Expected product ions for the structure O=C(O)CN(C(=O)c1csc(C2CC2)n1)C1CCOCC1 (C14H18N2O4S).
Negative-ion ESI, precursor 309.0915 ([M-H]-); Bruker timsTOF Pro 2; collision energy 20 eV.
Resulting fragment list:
1) 168.0486,"5"
2) 178.0699,"11"
3) 181.0441,"8" (C8H9N2OS-)
4) 198.0592,"51"
5) 235.0901,"16" (C12H15N2OS-)
6) 265.1011,"100" (C13H17N2O2S-)
7) 291.0807,"7" (C14H15N2O3S-)
8) 309.0908,"95" (C14H17N2O4S-)
CCS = 199.9
